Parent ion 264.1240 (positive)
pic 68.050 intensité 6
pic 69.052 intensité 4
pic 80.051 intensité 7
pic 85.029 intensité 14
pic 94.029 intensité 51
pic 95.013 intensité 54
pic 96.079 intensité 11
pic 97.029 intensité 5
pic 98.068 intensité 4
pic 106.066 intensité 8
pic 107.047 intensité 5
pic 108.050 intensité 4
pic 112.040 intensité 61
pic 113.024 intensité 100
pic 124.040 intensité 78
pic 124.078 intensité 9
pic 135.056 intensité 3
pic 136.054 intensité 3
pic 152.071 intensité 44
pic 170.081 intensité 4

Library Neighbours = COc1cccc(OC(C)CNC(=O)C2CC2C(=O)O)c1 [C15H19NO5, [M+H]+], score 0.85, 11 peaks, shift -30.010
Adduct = [M+H]+
Formula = C14H17NO4
Fragments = 124.040 C6H6NO2+, 113.024 C5H5O3+, 112.040 C5H6NO2+, 95.013 C5H3O2+, 94.029 C5H4NO+
Groups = carboxylic acid; amide; benzene ring
Smiles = C(=O)(O)C1CC1C(=O)NCC(C)Oc1ccccc1
Instrument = Bruker timsTOF Pro 2
Collision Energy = 40 eV
Ccs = 162.1
